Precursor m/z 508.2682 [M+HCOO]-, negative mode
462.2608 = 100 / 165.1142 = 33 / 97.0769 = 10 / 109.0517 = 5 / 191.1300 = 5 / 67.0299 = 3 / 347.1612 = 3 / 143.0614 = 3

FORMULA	C25H33N7O2
FRAGMENTS	462.2608 C25H32N7O2-, 191.1300 C10H15N4-, 165.1142 C8H13N4-
RDBE	13
CLASS	Azoles / Imidazoles
SMILES	CCCCNc1ncc(C(=O)NCc2ccc(-n3ccnc3)cc2)c(NC2CCC(O)CC2)n1
INSTRUMENT	Orbitrap ID-X, MSn scans merged into one pseudo-MS2
COLLISION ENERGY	NCE 20/30/40/60 merged
